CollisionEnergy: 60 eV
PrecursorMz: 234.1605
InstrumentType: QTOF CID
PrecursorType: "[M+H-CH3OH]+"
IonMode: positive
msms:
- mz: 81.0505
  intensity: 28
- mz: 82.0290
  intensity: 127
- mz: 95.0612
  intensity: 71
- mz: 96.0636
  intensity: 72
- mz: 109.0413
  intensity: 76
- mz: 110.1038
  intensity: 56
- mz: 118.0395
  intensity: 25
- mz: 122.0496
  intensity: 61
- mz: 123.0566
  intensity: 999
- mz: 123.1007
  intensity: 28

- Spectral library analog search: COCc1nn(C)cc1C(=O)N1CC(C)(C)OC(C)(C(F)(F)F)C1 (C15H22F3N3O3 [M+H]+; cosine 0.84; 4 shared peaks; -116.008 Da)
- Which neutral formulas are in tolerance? C14H23N3O2 (+1.6 ppm), C11H24FN3O3 (-2.8 ppm), C9H24ClN7 (+4.8 ppm), C7H20FN9O (+7.4 ppm); 7 CHNOPSFCl formulas within 10 ppm
- What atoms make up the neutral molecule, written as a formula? C14H23N3O2
- For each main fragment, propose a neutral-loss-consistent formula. 123.0566 C6H7N2O+, 109.0413 C5H5N2O+, 82.0290 C4H4NO+
- List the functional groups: amide; methoxy; pyrazole; long alkyl chain
- Structural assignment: COCc1nn(C)cc1C(=O)N1CCCCCCC1
